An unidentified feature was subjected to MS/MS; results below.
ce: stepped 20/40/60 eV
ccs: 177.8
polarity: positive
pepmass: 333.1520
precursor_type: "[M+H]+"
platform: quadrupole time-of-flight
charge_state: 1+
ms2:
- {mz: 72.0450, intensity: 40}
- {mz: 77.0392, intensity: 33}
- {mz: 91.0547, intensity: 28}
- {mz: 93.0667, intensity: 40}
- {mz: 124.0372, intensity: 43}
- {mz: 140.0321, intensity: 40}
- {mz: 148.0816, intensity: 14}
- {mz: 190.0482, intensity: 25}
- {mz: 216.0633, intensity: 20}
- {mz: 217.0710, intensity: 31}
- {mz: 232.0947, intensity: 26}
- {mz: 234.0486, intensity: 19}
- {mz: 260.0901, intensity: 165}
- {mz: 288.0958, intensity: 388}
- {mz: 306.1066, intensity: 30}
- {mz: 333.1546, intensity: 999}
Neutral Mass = 332.1460
Precursor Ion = C14H20F3N4O2+
Formula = C14H19F3N4O2
Rdbe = 6
Smiles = CN(C)C(=O)c1ccc(N2CC(C(F)(F)F)OC(C)(C)C2)nn1
